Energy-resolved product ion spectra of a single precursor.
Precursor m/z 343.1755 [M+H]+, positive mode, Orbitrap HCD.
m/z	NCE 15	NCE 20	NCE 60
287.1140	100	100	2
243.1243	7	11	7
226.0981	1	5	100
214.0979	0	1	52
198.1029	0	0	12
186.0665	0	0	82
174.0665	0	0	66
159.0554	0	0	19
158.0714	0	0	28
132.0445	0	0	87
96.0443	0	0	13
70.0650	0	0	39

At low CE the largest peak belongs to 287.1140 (C14H15N4O3+); by high CE, 226.0981 (C13H12N3O+) is largest.
Fragments: 287.1140 C14H15N4O3+; 243.1243 C13H15N4O+; 226.0981 C13H12N3O+; 214.0979 C12H12N3O+; 198.1029 C12H12N3+; 186.0665 C10H8N3O+; 174.0665 C9H8N3O+; 158.0714 C9H8N3+
Formula: C18H22N4O3
Smiles: CC(C)(C)OC(=O)N1CC(Cn2nc(-c3cccnc3)ccc2=O)C1
